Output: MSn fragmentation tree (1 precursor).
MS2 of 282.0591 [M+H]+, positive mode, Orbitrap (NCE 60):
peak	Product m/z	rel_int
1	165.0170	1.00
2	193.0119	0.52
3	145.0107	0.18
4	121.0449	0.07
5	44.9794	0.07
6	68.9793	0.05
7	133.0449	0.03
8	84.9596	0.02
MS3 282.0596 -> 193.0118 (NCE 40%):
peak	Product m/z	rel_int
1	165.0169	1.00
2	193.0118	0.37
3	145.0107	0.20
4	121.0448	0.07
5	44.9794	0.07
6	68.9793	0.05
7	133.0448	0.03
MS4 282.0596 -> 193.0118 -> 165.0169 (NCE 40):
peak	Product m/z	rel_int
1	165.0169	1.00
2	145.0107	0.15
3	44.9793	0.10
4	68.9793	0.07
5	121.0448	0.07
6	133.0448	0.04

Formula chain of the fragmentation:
C13H13FNO3S+ -(C3H7NO2)-> C10H6FOS+ -(CO)-> C9H6FS+
Q: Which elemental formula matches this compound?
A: C13H12FNO3S
Q: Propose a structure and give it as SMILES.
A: OC(=O)C(C)NC(=O)c1sc2ccc(F)cc2c1C
